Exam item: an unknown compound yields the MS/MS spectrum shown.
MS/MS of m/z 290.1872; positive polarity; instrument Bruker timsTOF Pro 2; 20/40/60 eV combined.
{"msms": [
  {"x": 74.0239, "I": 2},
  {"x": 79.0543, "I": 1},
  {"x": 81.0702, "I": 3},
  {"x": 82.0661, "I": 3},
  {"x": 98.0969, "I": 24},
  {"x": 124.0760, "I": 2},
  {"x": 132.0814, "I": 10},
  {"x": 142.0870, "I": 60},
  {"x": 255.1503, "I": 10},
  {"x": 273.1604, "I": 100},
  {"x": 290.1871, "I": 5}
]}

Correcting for [M+H]+, the parent compound comes out at 290.1872 - 1.0073 = 289.1799 Da.
10 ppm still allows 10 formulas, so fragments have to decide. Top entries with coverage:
C9H23N9S +0.7 ppm, 89%
C13H24FN3O3 -0.9 ppm, 91%
C16H23N3O2 +3.1 ppm, 95%
C11H24ClN7 +6.1 ppm, 61%
C9H20FN9O +8.4 ppm, 62%
C16H23N3O2 is favoured by the fragmentation data (+3.1 ppm; RDBE 7).
Identify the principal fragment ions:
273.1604 C16H21N2O2+, loss of ammonia (H3N)
255.1503 C16H19N2O+, loss of H5NO
142.0870 C7H12NO2+, loss of C9H12N2
132.0814 C9H10N+, loss of C7H14N2O2
98.0969 C6H12N+, loss of C10H12N2O2
Structural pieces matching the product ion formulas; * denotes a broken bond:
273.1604 *C1c2ccccc2CC1NC(=O)N1CCC(C)(O)CC1
255.1503 *C1c2ccccc2CC1NC(=O)N1CCC(*)(C)CC1
142.0870 *C(=O)N1CCC(C)(O)CC1
132.0814 *C1Cc2ccccc2C1N
Hence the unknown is CC1(O)CCN(C(=O)NC2Cc3ccccc3C2N)CC1, corresponding to C16H23N3O2.
